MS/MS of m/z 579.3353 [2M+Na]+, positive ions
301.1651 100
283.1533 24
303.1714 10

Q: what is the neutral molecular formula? C14H22N4O2
MS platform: Bruker timsTOF Pro 2
Energy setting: 60 eV
Collision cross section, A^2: 242.5
